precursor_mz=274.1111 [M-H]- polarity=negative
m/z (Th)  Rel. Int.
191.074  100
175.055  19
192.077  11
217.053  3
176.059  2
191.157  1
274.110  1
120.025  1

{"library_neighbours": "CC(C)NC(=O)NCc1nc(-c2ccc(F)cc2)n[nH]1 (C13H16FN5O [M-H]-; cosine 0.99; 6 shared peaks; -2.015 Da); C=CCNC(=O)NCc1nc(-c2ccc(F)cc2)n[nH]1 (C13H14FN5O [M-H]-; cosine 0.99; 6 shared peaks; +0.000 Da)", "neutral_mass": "275.1182", "formula": "C13H14FN5O", "smiles": "Fc1ccc(-c2n[nH]c(CNC(=O)NC3CC3)n2)cc1", "instrument": "Bruker timsTOF Pro 2", "collision_energy": "stepped 20/40/60 eV", "ccs": "165.3"}
